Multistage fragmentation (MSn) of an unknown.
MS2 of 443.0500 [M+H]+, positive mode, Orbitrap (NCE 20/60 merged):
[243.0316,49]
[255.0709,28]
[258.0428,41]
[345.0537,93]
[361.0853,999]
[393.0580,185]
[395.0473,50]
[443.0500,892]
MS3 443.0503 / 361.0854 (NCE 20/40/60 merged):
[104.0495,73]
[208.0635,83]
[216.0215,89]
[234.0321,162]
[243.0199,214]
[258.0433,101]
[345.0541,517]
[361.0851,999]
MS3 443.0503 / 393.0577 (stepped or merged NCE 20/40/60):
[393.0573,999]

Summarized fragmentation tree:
C21H17Cl2N4OS+, minus CH3ClS gives C20H14ClN4O+
C21H17Cl2N4OS+, minus CH3Cl gives C20H14ClN4OS+
1. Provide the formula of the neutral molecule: C21H16Cl2N4OS
2. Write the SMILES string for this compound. CSc1cccc(Nc2ncc3cc(-c4c(Cl)cccc4Cl)c(=O)n(C)c3n2)c1
